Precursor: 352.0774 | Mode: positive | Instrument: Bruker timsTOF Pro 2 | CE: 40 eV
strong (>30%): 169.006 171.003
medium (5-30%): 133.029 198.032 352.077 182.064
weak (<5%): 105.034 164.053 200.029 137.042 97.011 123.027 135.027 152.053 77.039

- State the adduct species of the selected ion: [M+H]+
- What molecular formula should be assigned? C17H18ClNO3S
- State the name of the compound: 2-chloro-3-{[(3S,4R)-3-(hydroxymethyl)-4-(thiophen-3-yl)pyrrolidin-1-yl]methyl}benzoic acid
- Resolved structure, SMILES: O=C(O)c1cccc(CN2CC(CO)C(c3ccsc3)C2)c1Cl
